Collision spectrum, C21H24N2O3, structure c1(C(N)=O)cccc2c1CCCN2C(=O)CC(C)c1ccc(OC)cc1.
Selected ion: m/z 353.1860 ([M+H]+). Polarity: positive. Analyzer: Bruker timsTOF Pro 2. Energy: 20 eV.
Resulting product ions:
134.0971 4
135.0807 100
160.0769 2
177.1028 49
203.0822 4
219.1135 4
245.1287 4
336.1586 6
353.1870 72
Collision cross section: 188.7
